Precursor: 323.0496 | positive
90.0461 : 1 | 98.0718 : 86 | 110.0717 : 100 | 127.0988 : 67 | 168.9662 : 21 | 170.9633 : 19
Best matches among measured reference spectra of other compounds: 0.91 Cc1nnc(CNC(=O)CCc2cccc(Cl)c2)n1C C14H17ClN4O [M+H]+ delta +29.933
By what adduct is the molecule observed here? [M+H]+
Exact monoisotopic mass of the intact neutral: 322.0429
Molecular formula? C13H15BrN4O
For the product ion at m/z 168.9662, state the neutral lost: C6H10N4O
Which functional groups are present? amide; benzene ring; aryl bromide
SMILES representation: Cc1nnc(CNC(=O)Cc2cccc(Br)c2)n1C
Instrument: Bruker timsTOF Pro 2
Which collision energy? 40 eV
CCS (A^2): 166.7
